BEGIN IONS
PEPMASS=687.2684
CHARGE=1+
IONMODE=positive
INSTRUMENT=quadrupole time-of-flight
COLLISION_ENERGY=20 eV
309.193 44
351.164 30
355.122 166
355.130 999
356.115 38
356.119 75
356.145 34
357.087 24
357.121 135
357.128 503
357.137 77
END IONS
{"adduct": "[2M+Na]+", "formula": "C17H21ClN4O", "fragments": "355.130 C17H21ClN4NaO+"}
